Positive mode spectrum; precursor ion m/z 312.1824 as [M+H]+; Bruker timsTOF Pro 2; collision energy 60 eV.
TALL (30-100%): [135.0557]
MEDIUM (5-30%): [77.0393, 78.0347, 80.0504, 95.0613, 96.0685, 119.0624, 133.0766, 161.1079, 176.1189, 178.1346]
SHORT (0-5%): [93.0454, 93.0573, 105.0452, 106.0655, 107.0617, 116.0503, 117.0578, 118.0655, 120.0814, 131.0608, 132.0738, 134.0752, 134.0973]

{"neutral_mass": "311.1746", "precursor_ion": "C17H22N5O+", "formula": "C17H21N5O", "groups": "amide, aniline nitrogen, pyridine, piperidine, pyrazole", "smiles": "O=C(Nc1ccc(N2CCCCC2)cn1)c1n[nH]c2c1CCC2"}
